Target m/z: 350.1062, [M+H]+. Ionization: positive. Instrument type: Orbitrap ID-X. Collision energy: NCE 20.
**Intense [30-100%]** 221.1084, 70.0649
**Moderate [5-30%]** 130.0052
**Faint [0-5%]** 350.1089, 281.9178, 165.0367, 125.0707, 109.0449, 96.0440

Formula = C17H17ClFN3O2
Smiles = O=C(NCc1ccc(F)cc1)N1CCC(Oc2ccncc2Cl)C1
